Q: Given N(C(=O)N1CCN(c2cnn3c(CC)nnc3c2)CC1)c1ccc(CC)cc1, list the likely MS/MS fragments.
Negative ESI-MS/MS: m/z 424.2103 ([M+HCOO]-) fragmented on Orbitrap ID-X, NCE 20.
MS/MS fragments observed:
Big peaks (>30%): 231.1354 [C11H15N6-]	378.2040 [C20H24N7O-]. Mid-size peaks (5-30%): 188.0932	204.1245 [C10H14N5-]	257.1147 [C12H13N6O-].
